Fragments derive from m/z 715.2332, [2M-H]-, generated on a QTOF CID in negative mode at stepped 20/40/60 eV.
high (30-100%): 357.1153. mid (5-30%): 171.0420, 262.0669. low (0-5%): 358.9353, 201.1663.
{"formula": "C16H18N6O2S", "rdbe": "11", "name": "N-[(4-cyclopropyl-5-methyl-4H-1,2,4-triazol-3-yl)methyl]-6-methanesulfonylquinazolin-4-amine", "smiles": "Cc1nnc(CNc2ncnc3ccc(S(C)(=O)=O)cc23)n1C1CC1"}
